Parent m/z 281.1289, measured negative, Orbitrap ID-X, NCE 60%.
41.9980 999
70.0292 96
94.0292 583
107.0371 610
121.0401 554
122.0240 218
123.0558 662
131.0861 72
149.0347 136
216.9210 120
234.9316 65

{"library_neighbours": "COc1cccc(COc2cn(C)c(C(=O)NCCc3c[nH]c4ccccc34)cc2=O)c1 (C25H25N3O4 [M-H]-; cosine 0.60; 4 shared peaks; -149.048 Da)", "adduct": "[M-H]-", "formula": "C17H18N2O2", "smiles": "n1cc(O)cc(CNC(=O)C2CC2(C)c2ccccc2)c1"}
